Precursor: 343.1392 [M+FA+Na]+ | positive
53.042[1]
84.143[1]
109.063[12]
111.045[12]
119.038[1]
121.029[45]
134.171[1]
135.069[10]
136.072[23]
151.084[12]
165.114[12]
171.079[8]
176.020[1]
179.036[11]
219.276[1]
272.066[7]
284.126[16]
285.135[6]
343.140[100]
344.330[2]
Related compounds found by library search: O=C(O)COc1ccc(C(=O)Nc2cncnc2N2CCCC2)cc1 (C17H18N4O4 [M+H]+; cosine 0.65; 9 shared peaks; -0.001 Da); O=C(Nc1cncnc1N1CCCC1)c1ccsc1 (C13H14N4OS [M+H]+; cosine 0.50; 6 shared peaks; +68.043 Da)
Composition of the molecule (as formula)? C14H18N4O2
Major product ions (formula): 165.114 C8H13N4+; 121.029 C7H5O2+; 111.045 C6H7O2+; 109.063 C5H10NaO+
Translate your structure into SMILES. n1cnn(C)c1CN(C)CC1COc2ccccc2O1
MS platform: Bruker timsTOF Pro 2
CE: stepped 20/40/60 eV
CCS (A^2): 188.4
